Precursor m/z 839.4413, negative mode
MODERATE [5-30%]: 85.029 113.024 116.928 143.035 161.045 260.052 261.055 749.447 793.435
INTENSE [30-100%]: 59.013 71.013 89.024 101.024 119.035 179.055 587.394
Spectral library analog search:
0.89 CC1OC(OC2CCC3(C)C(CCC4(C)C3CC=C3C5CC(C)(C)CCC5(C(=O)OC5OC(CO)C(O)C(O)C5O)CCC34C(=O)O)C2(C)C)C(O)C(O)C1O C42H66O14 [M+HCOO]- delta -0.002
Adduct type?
[M+HCOO]-
Neutral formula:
C42H66O14
2D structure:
CC1CCC2(C(=O)OC3OC(CO)C(O)C(O)C3O)CCC3(C(=O)O)C(=CCC4C5(C)CCC(OC6OC(C)C(O)C(O)C6O)C(C)(C)C5CCC43C)C2C1C
Chemical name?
Quinovic acid 3-O-(6-deoxy-beta-D-glucopyranoside) 28-O-beta-D-glucopyranosyl ester
Instrument:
Orbitrap ID-X
Energy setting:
merged NCE 15/20/60
